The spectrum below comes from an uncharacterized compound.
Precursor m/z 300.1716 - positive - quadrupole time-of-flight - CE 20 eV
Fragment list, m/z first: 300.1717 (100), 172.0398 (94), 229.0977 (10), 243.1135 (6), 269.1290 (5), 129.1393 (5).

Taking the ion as [M+H]+, the neutral mass is 300.1716 - 1.0073 = 299.1643 Da.
Against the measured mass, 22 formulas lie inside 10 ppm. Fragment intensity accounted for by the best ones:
C9H23ClFN7O +2.2 ppm, 100%
C8H23FN7O2P +2.8 ppm, 100%
C17H21N3O2 +3.2 ppm, 100%
Equal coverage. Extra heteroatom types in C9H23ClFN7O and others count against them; C17H21N3O2 stands (+3.2 ppm, RDBE 9).
Candidate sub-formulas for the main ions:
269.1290 C16H17N2O2+, loss of methylamine (CH5N)
243.1135 C14H15N2O2+, loss of C3H7N
229.0977 C13H13N2O2+, loss of C4H9N
172.0398 C10H6NO2+, loss of C7H16N2
129.1393 C7H17N2+, loss of C10H5NO2
Fragment-to-structure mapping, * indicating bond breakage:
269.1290 *C(C)CN(CC(*)C)C(=O)c1cccc2ccc(O)nc12
172.0398 *C(=O)c1cccc2ccc(O)nc12
129.1393 *N1CC(C)N(C)C(C)C1
Our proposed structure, CC1CN(C(=O)c2cccc3ccc(O)nc23)CC(C)N1C, matches the formula C17H21N3O2.
